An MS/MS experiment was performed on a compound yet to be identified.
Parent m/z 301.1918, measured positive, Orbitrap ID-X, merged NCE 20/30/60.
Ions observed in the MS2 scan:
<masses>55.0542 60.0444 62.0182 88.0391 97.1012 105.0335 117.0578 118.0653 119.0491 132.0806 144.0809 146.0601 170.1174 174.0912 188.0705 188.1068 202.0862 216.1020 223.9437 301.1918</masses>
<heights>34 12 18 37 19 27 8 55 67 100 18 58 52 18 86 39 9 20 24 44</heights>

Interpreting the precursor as [M+H]+ gives M = 301.1918 - 1.0073, i.e. 300.1845 Da.
Candidates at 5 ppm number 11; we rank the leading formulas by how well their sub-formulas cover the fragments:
C18H24N2O2 +2.5 ppm, 94%
C8H22F2N8O2 +3.8 ppm, 56%
C11H24N8S +0.2 ppm, 50%
Peak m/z 170.1174 is consistent with C9H16NO2+, a subformula of C18H24N2O2 but not of C8H22F2N8O2.
Fragment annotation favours C18H24N2O2, with a +2.5 ppm error and RDBE of 8.
Annotated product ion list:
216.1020 C13H14NO2+, loss of C5H11N
188.0705 C11H10NO2+, loss of C7H15N
170.1174 C9H16NO2+, loss of C9H9N
132.0806 C9H10N+, loss of C9H15NO2
118.0653 C8H8N+, loss of C10H17NO2
88.0391 C3H6NO2+, loss of C15H19N
55.0542 C4H7+, loss of C14H18N2O2
Matched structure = N-(cyclohexylmethyl)tryptophan, C18H24N2O2, O=C(O)C(Cc1c[nH]c2ccccc12)NCC1CCCCC1
